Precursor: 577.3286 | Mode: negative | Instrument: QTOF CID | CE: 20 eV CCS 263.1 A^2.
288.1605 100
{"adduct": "[2M-H]-", "formula": "C17H23NO3"}
